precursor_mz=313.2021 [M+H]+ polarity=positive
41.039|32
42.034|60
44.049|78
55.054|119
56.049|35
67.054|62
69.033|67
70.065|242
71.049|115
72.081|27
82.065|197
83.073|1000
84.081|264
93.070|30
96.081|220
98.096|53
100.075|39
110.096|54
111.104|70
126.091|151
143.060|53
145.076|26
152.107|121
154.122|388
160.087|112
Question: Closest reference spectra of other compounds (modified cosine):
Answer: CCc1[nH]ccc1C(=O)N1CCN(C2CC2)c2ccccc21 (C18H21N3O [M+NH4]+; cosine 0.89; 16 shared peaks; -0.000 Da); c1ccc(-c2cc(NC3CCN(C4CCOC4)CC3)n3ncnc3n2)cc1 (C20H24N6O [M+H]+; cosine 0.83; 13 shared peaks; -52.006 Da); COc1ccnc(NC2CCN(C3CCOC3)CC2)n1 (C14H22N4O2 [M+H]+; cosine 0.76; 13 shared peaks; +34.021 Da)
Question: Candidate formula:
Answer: C18H24N4O
Question: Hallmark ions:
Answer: 84.081 = tetrahydropyridinium (piperidine type)
Question: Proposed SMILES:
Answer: Cc1ccc2ncnc(NC3CCN(C4CCOC4)CC3)c2c1
Question: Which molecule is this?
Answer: 6-methyl-N-[1-(oxolan-3-yl)piperidin-4-yl]quinazolin-4-amine
Question: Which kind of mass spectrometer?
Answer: Orbitrap ID-X
Question: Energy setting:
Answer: 60% (normalized)
